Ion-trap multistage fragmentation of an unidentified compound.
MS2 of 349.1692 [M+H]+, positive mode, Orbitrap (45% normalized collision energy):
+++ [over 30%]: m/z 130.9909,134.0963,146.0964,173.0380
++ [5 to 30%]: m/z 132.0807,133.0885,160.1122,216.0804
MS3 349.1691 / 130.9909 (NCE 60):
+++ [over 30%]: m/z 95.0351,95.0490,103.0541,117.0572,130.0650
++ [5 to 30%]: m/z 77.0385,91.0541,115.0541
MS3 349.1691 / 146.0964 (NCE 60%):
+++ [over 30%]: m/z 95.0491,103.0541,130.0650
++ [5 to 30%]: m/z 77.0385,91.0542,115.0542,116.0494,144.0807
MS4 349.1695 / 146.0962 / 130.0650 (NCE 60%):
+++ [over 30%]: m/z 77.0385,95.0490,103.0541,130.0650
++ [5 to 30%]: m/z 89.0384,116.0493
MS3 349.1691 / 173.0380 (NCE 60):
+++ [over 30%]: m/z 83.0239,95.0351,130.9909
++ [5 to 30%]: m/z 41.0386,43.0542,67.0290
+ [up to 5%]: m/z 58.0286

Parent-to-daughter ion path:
C17H25N4O2S+, minus C14H22N2 gives C3H3N2O2S+
C17H25N4O2S+, minus C7H13N3O2S gives C10H12N+, minus CH4 gives C9H8N+
C17H25N4O2S+, minus C11H16N2 gives C6H9N2O2S+
Formula: C17H24N4O2S
Smiles: CC(C)n1cc(S(=O)(=O)N2CCN(C)CC2c2ccccc2)cn1
